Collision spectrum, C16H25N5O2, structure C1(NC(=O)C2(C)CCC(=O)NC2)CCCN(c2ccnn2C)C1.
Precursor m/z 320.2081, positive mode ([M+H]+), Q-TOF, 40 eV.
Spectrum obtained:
95.061|3 <C5H7N2+>; 96.056|5 <C4H6N3+>; 110.072|4 <C5H8N3+>; 112.076|10 <C6H10NO+>; 136.087|5 <C7H10N3+>; 150.102|3 <C8H12N3+>; 152.108|6 <C9H14NO+>; 164.119|100 <C9H14N3+>; 181.145|9 <C9H17N4+>; 223.145|7 <C12H19N2O2+>; 249.172|2 <C13H21N4O+>; 291.182|20 <C15H23N4O2+>; 320.209|20 <C16H26N5O2+>
CCS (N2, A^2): 165.7
